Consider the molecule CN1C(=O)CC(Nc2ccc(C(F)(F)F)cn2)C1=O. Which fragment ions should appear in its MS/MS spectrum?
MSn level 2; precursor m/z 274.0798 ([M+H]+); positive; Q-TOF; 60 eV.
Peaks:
low (0-5%)	75.0047 / 112.0402 [C5H6NO2+] / 143.0422 / 162.0538 / 187.0486 [C8H6F3N2+] / 189.0639 [C8H8F3N2+]
mid (5-30%)	84.0451 [C4H6NO+] / 116.0317 / 135.0300 / 163.0490 / 164.0329
high (30-100%)	126.0159 / 146.0223 [C6H3F3N+]
